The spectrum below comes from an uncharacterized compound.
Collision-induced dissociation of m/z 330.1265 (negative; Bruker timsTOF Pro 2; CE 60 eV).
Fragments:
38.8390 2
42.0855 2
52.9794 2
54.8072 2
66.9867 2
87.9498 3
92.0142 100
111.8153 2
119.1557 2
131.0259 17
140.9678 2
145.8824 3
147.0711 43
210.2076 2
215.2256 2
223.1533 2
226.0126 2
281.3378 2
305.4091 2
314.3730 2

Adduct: [M-H]-
Neutral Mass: 331.1344
Precursor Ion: C14H18F2N3O4-
Formula: C14H19F2N3O4
Groups: alcohol, urea, pyridine, pyrrolidine
Smiles: O=C(Nc1cccc(OCC(F)F)n1)N1CC(CO)CC1CO
Name: N-[6-(2,2-difluoroethoxy)pyridin-2-yl]-2,4-bis(hydroxymethyl)pyrrolidine-1-carboxamide
